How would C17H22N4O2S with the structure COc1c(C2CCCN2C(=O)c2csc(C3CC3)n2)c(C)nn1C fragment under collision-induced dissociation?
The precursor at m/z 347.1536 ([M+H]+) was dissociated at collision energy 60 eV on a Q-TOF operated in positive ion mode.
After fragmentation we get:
strong (>30%): 97.0113 124.0222 [C6H6NS+] 152.0171 [C7H6NOS+]
medium (5-30%): 80.0504 [C5H6N+] 149.0721 [C8H9N2O+]
weak (<5%): 84.9751 106.0654 [C7H8N+] 122.0062 [C6H4NS+] 123.0147 [C6H5NS+] 127.0877 [C6H11N2O+] 163.0877 [C9H11N2O+] 170.0273
